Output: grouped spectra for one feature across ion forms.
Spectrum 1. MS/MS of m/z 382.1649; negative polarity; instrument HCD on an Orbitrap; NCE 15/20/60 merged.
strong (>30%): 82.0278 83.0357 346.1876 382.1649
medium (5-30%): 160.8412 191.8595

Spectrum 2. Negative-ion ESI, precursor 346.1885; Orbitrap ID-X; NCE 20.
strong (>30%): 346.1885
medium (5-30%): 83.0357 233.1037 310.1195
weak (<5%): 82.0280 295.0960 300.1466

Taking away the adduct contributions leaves 347.1955 from 382.1649 as [M+Cl]-; 347.1958 from 346.1885 as [M-H]-.
{"formula": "C17H25N5O3", "fragments": "from the [M+Cl]- precursor, 346.1876 C17H24N5O3-, 83.0357 C2H3N4-, 82.0278 C2H2N4-", "smiles": "CCOc1cc(CNc2ncn[nH]2)ccc1OCC(=O)NC(C)(C)C"}
